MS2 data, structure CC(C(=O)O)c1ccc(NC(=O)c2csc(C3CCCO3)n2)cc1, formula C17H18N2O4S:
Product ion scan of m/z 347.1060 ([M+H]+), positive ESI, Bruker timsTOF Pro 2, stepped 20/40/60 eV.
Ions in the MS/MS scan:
71.0490 <33> (C4H7O+); 111.9854 <3> (C4H2NOS+); 120.0811 <54> (C8H10N+); 182.0273 <100> (C8H8NO2S+); 184.0251 <6>; 200.0376 <7>; 301.1003 <6> (C16H17N2O2S+); 329.0953 <9> (C17H17N2O3S+); 347.1062 <41> (C17H19N2O4S+)
